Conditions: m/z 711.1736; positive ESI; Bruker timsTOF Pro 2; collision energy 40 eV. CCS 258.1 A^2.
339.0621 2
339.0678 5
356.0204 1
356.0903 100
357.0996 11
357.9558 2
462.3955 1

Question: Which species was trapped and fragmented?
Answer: [2M+H]+
Question: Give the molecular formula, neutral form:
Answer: C17H14ClN5O2
